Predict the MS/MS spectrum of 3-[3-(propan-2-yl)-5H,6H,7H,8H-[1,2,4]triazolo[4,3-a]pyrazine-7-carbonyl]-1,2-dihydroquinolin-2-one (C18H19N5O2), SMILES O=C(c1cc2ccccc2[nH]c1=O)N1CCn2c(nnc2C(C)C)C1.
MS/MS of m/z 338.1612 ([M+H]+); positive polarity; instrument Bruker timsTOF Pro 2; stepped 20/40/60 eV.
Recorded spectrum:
89.039; 6%
116.050; 37%
128.050; 12%
166.122; 10%
167.130; 32%
172.040; 98%
320.152; 7%
338.162; 100%
